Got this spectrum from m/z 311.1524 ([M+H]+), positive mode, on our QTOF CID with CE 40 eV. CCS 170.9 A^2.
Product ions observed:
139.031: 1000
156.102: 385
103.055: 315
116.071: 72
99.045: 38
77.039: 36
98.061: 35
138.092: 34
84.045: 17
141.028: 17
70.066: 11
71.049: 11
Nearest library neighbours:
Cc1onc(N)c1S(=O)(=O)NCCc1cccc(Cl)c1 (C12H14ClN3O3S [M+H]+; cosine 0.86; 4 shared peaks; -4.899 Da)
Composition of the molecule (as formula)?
C16H23ClN2O2
Write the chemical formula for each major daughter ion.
156.102 C8H14NO2+; 139.031 C8H8Cl+; 138.092 C8H12NO+; 116.071 C5H10NO2+; 103.055 C8H7+; 99.045 C5H7O2+; 98.061 C5H8NO+; 77.039 C6H5+
What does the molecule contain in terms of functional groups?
amide, alcohol, primary amine, benzene ring, aryl chloride
Compound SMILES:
CC(c1ccccc1Cl)N(C(=O)CC(CN)CO)C1CC1
